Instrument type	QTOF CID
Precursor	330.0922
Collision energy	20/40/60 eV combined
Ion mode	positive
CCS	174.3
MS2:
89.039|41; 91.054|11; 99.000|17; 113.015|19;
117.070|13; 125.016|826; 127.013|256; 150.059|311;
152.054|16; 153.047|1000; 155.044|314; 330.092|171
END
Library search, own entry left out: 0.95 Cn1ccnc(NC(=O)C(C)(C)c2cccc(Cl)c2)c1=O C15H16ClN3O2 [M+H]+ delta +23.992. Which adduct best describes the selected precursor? [M+H]+. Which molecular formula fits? C15H20ClNO3S. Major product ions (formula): 153.047 C9H10Cl+; 150.059 C5H12NO2S+; 125.016 C7H6Cl+. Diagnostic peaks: 125.016 = chlorobenzyl. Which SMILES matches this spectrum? c1(Cl)cccc(C(C)(C)C(=O)N2CC(S(=O)(=O)CC)C2)c1.
